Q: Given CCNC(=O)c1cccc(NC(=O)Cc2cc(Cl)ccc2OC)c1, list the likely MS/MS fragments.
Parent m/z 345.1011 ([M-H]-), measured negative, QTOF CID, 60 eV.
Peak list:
118.030	16
140.003	100
166.005	13
Collision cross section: 187.5
